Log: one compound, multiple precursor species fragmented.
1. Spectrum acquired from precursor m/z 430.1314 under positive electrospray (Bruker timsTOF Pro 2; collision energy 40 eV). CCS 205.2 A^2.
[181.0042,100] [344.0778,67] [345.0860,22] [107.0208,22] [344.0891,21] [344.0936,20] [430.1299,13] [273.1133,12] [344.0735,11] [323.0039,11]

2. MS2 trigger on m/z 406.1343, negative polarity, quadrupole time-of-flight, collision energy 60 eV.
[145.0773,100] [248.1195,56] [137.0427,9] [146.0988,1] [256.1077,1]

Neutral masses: 407.1422 from 430.1314 as [M+Na]+, 407.1416 from 406.1343 as [M-H]-.
Q: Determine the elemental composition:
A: C21H21N5O2S
Q: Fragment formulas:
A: from the [M+Na]+ precursor, 344.0936 C17H15N5NaS+, 181.0042 C5H6N2NaO2S+, 107.0208 C3H4N2NaO+
Q: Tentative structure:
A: Cc1ccc(-n2c(SCC(=O)N3CCNC3=O)nnc2-c2ccccc2)cc1C
